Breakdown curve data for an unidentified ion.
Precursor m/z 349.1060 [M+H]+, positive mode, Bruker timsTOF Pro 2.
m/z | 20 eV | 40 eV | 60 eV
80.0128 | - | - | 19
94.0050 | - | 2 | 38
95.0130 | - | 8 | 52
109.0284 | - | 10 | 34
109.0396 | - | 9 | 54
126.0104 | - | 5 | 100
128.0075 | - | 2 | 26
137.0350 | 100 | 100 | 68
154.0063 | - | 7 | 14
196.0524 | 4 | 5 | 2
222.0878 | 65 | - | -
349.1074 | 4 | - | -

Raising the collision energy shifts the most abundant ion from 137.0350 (C6H5N2O2+) to 126.0104 (C6H5ClN+).
fragments: 222.0878 C10H12N3O3+; 154.0063 C7H5ClNO+; 137.0350 C6H5N2O2+; 126.0104 C6H5ClN+; 109.0396 C5H5N2O+; 95.0130 C5H3O2+; 80.0128 C4H2NO+
formula: C16H17ClN4O3
smiles: Cn1nc(C(=O)NCCCC(=O)Nc2ccc(Cl)cc2)ccc1=O
